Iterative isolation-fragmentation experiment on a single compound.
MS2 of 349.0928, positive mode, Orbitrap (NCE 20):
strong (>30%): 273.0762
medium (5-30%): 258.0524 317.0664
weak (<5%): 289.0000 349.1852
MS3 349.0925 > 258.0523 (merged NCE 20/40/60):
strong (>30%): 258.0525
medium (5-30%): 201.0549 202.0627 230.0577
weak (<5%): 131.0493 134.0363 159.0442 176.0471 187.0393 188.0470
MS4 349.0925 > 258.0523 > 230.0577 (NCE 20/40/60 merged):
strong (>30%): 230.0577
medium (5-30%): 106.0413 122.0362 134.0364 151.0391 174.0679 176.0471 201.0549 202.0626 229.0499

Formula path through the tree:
C17H17O8+ -(C3H7O3)-> C14H10O5+ -(CO)-> C13H10O4+
Note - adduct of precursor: [M+H]+
Elemental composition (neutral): C17H16O8
Assigned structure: O=C(O)c1cc(O)cc(OC)c1Oc1cc(C)cc(O)c1C(=O)OC
